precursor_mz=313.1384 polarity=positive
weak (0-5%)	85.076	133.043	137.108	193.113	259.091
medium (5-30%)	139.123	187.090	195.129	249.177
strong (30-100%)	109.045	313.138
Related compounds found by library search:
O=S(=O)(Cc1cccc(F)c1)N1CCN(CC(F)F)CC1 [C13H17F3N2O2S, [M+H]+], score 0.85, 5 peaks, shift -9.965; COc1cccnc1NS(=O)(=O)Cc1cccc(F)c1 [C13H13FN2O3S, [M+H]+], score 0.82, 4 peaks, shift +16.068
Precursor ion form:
[M+H]+
Neutral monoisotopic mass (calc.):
312.1308
Which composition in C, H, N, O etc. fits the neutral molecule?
C15H21FN2O2S
Write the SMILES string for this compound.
O=S(=O)(Cc1ccccc1F)N1CCN(CC2CC2)CC1
Compound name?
1-(cyclopropylmethyl)-4-[(2-fluorophenyl)methanesulfonyl]piperazine
Instrument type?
Bruker timsTOF Pro 2
Which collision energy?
20 eV
Collision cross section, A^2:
168.4
